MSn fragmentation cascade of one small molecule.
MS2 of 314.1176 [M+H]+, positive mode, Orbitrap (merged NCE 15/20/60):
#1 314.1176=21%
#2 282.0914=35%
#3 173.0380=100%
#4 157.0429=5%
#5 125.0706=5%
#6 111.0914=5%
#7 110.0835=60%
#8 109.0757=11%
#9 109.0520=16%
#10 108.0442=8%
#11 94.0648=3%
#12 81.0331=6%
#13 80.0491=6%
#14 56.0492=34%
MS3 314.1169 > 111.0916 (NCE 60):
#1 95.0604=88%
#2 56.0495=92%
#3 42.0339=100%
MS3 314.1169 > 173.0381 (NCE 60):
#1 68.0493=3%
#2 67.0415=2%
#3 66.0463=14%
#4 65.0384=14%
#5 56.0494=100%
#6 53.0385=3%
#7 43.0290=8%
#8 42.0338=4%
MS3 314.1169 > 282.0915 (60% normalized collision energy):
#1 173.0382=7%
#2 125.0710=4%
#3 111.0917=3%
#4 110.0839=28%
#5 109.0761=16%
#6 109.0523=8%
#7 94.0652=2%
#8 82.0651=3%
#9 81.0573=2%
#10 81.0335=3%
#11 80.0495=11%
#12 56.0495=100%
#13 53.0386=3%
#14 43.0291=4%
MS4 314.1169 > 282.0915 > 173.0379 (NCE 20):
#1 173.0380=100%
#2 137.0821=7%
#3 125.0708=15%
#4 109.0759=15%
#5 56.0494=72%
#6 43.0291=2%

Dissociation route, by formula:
C13H20N3O4S+ -(C7H9NO4S)-> C6H11N2+
C13H20N3O4S+ -(C7H11NO2)-> C6H9N2O2S+
C13H20N3O4S+ -(CH4O)-> C12H16N3O3S+ -(C6H7NO)-> C6H9N2O2S+
From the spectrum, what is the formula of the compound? C13H19N3O4S. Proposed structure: COC(CNS(=O)(=O)c1c(C)nn(C)c1C)c1ccco1.
